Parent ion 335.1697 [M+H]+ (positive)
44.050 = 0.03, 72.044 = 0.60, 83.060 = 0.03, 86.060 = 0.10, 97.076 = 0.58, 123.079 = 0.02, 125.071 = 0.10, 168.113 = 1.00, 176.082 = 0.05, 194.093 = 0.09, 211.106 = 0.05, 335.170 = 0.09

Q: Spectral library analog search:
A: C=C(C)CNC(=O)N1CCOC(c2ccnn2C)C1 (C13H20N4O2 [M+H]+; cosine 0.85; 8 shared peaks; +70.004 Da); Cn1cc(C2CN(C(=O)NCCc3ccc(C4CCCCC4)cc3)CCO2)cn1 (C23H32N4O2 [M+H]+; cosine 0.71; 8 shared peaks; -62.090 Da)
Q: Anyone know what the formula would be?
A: C14H21F3N4O2
Q: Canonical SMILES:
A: c1cc(C2CN(C(=O)NC(C(C)C)C(F)(F)F)CCO2)n(C)n1
Q: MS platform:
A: Orbitrap ID-X
Q: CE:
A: 30% (normalized)
